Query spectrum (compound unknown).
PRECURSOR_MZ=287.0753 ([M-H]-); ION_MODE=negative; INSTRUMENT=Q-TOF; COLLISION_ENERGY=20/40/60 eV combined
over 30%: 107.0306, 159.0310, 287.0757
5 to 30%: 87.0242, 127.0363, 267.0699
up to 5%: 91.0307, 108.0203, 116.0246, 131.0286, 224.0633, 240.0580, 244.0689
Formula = C14H10F2N4O
Smiles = Cc1cc(C(=O)Nc2ccc3nncn3c2)c(F)cc1F
